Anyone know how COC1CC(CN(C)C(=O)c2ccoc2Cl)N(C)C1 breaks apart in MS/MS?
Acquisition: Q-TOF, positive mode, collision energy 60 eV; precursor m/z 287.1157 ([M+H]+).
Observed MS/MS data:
```
128.974 [1.00] C5H2ClO2+
86.964 [0.40]
96.081 [0.30] C6H10N+
94.066 [0.28] C6H8N+
72.985 [0.28] C3H2Cl+
82.066 [0.28] C5H8N+
80.050 [0.28] C5H6N+
81.058 [0.22] C5H7N+
100.979 [0.07] C4H2ClO+
84.082 [0.07] C5H10N+
128.107 [0.06] C7H14NO+
67.043 [0.05] C4H5N+
```
CCS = 159.1
